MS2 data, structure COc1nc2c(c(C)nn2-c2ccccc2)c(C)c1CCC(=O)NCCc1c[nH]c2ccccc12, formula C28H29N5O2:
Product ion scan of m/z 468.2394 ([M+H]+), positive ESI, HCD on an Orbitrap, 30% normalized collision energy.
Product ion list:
144.0806	61
161.1072	4
229.0969	2
243.1128	18
252.1127	2
266.1289	100
294.1244	3
308.1395	78
325.1660	12
468.2391	31
